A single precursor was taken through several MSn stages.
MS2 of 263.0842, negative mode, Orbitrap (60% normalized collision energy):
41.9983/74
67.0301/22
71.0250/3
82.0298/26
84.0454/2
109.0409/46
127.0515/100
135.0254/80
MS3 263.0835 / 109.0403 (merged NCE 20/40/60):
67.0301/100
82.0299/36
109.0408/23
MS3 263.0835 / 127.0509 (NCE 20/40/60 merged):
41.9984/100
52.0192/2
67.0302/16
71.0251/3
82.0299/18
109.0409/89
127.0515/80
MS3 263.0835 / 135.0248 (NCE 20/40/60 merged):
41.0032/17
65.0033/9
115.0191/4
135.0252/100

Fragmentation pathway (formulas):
C13H12FN2O3-, minus C8H7FO2 gives C5H5N2O-
C13H12FN2O3-, minus C8H5FO gives C5H7N2O2-
C13H12FN2O3-, minus C5H8N2O2 gives C8H4FO-
Q: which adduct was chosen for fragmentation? [M-H]-
What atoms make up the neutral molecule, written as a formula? C13H13FN2O3
Tentative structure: O=C1CCC(NC(=O)Cc2ccc(F)cc2)C(=O)N1
